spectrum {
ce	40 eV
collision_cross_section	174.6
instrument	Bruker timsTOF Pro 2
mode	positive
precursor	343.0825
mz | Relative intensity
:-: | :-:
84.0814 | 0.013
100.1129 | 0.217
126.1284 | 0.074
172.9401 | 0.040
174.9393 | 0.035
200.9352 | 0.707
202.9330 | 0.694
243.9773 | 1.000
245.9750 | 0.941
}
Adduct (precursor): [M+H]+. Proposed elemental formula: C15H20BrFN2O. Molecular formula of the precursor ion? C15H21BrFN2O+. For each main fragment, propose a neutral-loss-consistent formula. 243.9773 C9H8BrFNO+, 200.9352 C7H3BrFO+, 172.9401 C6H3BrF+, 126.1284 C8H16N+, 100.1129 C6H14N+. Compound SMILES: CC1CCN(CCNC(=O)c2cc(F)cc(Br)c2)CC1.
